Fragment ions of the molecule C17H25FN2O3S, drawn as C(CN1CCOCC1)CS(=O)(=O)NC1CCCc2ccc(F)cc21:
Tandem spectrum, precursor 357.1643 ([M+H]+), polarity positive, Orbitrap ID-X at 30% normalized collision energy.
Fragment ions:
HIGH, above 30% of base peak: 149.0761 [C10H10F+]	192.0690 [C7H14NO3S+]	209.0957 [C7H17N2O3S+] | LOW, below 5%: 100.0757 [C5H10NO+]	122.0271 [C3H8NO2S+]	357.1643 [C17H26FN2O3S+]
